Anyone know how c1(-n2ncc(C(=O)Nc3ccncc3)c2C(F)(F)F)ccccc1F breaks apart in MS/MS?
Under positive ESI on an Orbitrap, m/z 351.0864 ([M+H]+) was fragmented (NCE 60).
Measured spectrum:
257.0329 61 C11H5F4N2O+
255.0373 6
249.0276 3
237.0269 11 C11H4F3N2O+
229.0381 16 C10H5F4N2+
209.0318 13 C10H4F3N2+
205.0402 5
202.0271 21
190.0270 5
187.0300 4 C10H4FN2O+
181.0405 5
171.0350 7 C10H4FN2+
160.0427 9 C9H5FN2+
151.0351 3
148.0189 17
134.0396 18
98.0397 5
96.0440 100
95.0600 13 C5H7N2+
78.0335 11 C5H4N+
